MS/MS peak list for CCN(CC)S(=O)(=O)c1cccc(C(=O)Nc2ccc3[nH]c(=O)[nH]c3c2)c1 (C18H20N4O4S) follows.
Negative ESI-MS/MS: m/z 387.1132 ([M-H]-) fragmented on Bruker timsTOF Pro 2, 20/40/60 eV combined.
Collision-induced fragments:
strong, over 30%: 387.114 [C18H19N4O4S-] 251.070
medium, 5 to 30%: 174.031 [C8H4N3O2-] 146.036 [C7H4N3O-] 147.044
weak, up to 5%: 159.068 250.062 [C14H8N3O2-] 202.066 359.081 [C16H15N4O4S-]
CCS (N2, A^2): 182.1
